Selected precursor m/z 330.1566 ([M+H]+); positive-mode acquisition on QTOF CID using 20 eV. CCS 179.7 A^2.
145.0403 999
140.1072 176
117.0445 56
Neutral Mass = 329.1488
Formula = C16H19N5O3
Precursor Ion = C16H20N5O3+
Fragments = 140.1072 C8H14NO+
Rdbe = 10
Smiles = O=C(O)CCC1CCCCN1C(=O)c1cccc(-n2cnnn2)c1
